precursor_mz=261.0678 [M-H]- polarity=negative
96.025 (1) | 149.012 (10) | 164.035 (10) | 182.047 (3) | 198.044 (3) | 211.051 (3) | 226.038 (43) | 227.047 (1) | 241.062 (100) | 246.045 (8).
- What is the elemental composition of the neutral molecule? C13H11FN2O3
- Precursor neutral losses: CH3 (a methyl radical) to 246.045; FH (hydrogen fluoride) to 241.062
- Ring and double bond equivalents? 9
- Contained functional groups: amide, phenol, methoxy, benzene ring, pyridine, aryl fluoride
- Tentative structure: COc1ccc(O)c(NC(=O)c2ccncc2F)c1
- Instrument: Bruker timsTOF Pro 2
- CE: 20 eV
- Collision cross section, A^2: 222.1
